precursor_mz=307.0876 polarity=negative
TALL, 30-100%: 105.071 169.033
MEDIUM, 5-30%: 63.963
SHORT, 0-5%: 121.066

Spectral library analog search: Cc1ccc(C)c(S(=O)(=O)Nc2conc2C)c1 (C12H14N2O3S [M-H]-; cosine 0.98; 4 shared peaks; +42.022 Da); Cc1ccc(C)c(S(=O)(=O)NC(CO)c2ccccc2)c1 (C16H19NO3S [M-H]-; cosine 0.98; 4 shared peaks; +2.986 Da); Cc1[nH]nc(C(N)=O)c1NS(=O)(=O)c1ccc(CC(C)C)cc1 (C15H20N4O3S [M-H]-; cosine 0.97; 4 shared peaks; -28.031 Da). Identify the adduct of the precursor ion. [M-H]-. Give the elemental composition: C13H16N4O3S. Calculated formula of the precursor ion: C13H15N4O3S-. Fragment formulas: 169.033 C8H9O2S-; 105.071 C8H9-; 63.963 O2S-. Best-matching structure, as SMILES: c1(C(N)=O)n[nH]c(C)c1NS(=O)(=O)c1cc(C)ccc1C. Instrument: Bruker timsTOF Pro 2. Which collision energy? 40 eV. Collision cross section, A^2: 166.0.
